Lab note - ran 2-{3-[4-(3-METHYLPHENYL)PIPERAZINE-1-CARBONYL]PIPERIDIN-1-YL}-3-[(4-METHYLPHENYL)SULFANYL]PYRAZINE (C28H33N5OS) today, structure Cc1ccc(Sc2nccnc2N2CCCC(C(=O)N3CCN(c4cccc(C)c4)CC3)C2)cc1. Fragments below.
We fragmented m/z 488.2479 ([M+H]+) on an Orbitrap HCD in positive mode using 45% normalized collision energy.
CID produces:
135.0919 , 24
160.0873 , 30
164.0281 , 32
177.1391 , 97
188.0823 , 99
189.0900 , 46
190.0978 , 29
192.0594 , 217
219.0592 , 23
220.0543 , 999
230.0751 , 129
244.0908 , 55
256.0907 , 69
284.1222 , 905
294.1066 , 26
312.1171 , 370
